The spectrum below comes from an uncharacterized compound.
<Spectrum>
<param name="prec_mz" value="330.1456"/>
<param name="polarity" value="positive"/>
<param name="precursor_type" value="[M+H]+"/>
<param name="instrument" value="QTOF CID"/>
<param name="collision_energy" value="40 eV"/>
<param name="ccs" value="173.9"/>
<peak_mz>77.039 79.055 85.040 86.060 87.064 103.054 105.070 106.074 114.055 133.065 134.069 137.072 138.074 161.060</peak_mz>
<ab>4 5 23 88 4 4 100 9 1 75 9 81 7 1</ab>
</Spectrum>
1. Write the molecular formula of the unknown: C17H19N3O4
2. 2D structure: C1(C(=O)N2CCOCC2c2nnc(C)o2)Oc2ccccc2C1C
